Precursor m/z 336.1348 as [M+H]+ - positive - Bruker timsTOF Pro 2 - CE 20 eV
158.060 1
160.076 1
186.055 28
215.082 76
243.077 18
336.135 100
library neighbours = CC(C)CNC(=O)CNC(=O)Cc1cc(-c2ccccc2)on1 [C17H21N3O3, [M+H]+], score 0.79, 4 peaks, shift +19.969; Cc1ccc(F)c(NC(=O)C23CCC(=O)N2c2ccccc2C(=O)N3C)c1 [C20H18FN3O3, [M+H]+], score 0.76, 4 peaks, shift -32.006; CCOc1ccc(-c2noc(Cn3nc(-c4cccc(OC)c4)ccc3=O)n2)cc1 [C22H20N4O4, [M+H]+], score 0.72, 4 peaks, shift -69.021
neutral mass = 335.1270
formula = C19H17N3O3
fragments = 243.077 C13H11N2O3+; 215.082 C12H11N2O2+; 186.055 C11H8NO2+
smiles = Cc1nc(-c2ccccc2)oc1C(=O)NCC(=O)Nc1ccccc1
